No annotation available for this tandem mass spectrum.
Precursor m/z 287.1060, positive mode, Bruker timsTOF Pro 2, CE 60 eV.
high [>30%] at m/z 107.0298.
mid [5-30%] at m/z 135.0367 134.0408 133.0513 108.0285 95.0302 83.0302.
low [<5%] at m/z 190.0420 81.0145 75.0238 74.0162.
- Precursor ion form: [M+H]+
- Give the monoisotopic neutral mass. 286.0978
- Which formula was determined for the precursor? C13H12FN6O+
- Base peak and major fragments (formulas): 190.0420 C9H5FN3O+, 95.0302 C6H4F+
- Composition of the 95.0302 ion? C6H4F+
- To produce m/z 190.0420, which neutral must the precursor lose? C4H7N3
- MolecularFormula: C13H11FN6O
- Double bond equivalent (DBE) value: 11
- Structural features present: amide, benzene ring, pyrazole, aryl fluoride
- Resolved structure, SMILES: Cn1ccc(NC(=O)c2cnn(-c3ccc(F)cc3)n2)n1
